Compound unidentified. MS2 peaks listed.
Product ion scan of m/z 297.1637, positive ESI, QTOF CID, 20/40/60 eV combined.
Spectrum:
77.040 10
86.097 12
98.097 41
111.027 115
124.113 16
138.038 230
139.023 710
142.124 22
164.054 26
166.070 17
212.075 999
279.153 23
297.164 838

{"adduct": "[M+H]+", "precursor_ion": "C15H25N2O2S+", "formula": "C15H24N2O2S", "groups": "amide, alcohol, tertiary amine, piperidine, thiophene", "smiles": "Cc1c(C(=O)NC(CO)CN2CCCCC2)csc1C"}
